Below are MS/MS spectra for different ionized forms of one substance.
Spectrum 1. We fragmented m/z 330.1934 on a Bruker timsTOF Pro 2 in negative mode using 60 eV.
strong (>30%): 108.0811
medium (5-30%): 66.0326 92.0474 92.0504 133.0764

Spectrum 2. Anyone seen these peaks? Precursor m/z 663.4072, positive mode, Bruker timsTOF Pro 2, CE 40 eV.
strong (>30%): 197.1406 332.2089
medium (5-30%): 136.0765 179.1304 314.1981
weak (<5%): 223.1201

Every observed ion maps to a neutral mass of 331.2007 from 330.1934 as [M-H]-, 331.2000 from 663.4072 as [2M+H]+.
FORMULA: C17H25N5O2
FRAGMENTS: from the [2M+H]+ precursor, 332.2089 C17H26N5O2+; 314.1981 C17H24N5O+; 197.1406 C9H17N4O+; 179.1304 C9H15N4+; 136.0765 C8H10NO+
SMILES: CC(C)c1[nH]ccc1C(=O)NCC1CC(c2nncn2C)CC1O
